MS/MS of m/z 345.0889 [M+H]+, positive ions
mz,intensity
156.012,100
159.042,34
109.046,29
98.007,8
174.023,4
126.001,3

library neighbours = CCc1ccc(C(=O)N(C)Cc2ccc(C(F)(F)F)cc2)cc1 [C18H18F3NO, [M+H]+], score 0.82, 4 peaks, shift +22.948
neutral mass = 344.0806
candidate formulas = C15H15F3N2O2S (+2.9 ppm), C20H12N2O4 (+5.6 ppm), C10H22ClN4O3PS (-6.5 ppm), C10H18FN2O8P (+9.1 ppm); 109 CHNOPSFCl formulas within 10 ppm
formula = C15H15F3N2O2S
rdbe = 8
smiles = COCc1nc(C(=O)N(C)C(c2ccccc2)C(F)(F)F)cs1
instrument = Bruker timsTOF Pro 2
collision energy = 40 eV
ccs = 174.9
